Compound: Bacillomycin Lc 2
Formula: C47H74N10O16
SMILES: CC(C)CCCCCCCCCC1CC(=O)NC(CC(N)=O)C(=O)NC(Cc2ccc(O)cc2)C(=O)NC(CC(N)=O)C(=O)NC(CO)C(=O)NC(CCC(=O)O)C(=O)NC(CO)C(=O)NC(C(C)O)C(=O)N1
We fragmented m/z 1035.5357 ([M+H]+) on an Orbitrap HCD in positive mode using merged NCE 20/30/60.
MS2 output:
(60.044 15%) (C2H6NO+)|(69.070 15%) (C5H9+)
(70.028 23%)|(74.060 16%)
(84.044 34%)|(87.055 19%)
(91.054 32%) (C7H7+)|(107.049 29%) (C7H7O+)
(119.049 16%)|(126.055 16%)
(136.076 100%) (C8H10NO+)|(188.071 27%)
(198.222 81%)|(202.082 17%)
(233.092 18%)|(278.113 40%)
(337.249 14%)|(341.280 33%)
(354.276 32%)|(410.301 16%)
